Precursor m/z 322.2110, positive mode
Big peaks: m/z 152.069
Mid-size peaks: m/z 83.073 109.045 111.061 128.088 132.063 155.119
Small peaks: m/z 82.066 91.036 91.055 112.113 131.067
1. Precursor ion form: [M+H]+
2. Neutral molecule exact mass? 321.2028
3. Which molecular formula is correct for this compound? C15H26F3N3O
4. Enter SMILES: CN(C)C1CCC(NC(=O)N2CCC(C(F)(F)F)C2(C)C)C1
5. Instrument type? Bruker timsTOF Pro 2
6. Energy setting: 60 eV
7. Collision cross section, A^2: 172.2
